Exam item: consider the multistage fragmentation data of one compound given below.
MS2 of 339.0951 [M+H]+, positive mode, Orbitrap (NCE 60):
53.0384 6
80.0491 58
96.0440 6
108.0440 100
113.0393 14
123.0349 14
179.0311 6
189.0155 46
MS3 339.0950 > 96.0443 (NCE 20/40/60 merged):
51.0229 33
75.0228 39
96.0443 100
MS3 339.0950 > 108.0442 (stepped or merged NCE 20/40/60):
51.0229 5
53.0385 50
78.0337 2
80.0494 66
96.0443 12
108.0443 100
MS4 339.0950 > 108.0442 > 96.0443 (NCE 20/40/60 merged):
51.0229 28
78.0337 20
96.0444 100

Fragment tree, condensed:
C16H14F3N2O3+ -(C11H8F3NO2)-> C5H6NO+
C16H14F3N2O3+ -(C10H8F3NO2)-> C6H6NO+ -(C)-> C5H6NO+
- Best-fit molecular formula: C16H13F3N2O3
- Resolved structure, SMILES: O=C(c1ccc(OC(F)(F)F)cc1)N1CCOc2ncccc2C1
